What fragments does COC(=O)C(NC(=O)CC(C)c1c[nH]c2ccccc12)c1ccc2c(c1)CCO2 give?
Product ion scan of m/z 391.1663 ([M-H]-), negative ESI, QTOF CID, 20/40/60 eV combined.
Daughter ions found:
391.167;71, 359.140;13, 216.067;100, 215.059;3, 201.104;25, 172.077;5, 144.045;4, 142.067;15
